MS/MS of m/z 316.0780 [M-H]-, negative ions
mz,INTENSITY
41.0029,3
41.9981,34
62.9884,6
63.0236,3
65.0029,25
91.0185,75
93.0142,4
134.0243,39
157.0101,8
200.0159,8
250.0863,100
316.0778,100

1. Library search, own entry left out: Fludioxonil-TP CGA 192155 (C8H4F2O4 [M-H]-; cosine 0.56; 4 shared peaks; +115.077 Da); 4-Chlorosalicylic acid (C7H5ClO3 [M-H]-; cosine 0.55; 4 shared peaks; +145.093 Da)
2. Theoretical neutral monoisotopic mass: 317.0863
3. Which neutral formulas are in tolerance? C14H20ClNO3S (+0.1 ppm), C12H22ClF2NS2 (+0.8 ppm), C9H17F2N3O5S (-1.3 ppm), C10H18F3N3OS2 (+3.0 ppm), C17H13F2NO3 (-3.4 ppm); 31 CHNOPSFCl formulas within 5 ppm
4. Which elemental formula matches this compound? C17H13F2NO3
5. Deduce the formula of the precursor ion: C17H12F2NO3-
6. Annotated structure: O=C(NC1Cc2ccccc2C1)c1ccc2c(c1)OC(F)(F)O2
7. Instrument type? Orbitrap ID-X
8. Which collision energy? NCE 20/30/60 merged
